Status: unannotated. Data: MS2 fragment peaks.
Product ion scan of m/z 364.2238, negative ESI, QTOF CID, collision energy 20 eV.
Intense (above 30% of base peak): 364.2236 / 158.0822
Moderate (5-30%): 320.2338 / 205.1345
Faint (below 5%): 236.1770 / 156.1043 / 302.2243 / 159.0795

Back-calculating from [M-H]-, 364.2238 + 1.0073 yields a neutral mass of 365.2311 Da.
Accurate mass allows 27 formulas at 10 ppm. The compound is C19H31N3O4 (-1.0 ppm, 6 rings plus double bonds).
Interpreting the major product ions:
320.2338 C18H30N3O2-, loss of carbon dioxide (CO2)
236.1770 C13H22N3O-, loss of C6H8O3
205.1345 C12H17N2O-, loss of C7H13NO3
158.0822 C7H12NO3-, loss of C12H18N2O
Likely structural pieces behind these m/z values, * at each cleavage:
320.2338 *CN(C(=O)CCc1c(C)nn(CC(C)C)c1C)C1CCOCC1
236.1770 *CN(*)C(=O)CCc1c(C)nn(CC(C)C)c1C
205.1345 *C(=O)CCc1c(C)nn(CC(C)C)c1C
158.0822 *N(CC(=O)O)C1CCOCC1
On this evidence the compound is 2-{3-[3,5-dimethyl-1-(2-methylpropyl)-1H-pyrazol-4-yl]-N-(oxan-4-yl)propanamido}acetic acid (C19H31N3O4), SMILES Cc1nn(CC(C)C)c(C)c1CCC(=O)N(CC(=O)O)C1CCOCC1.
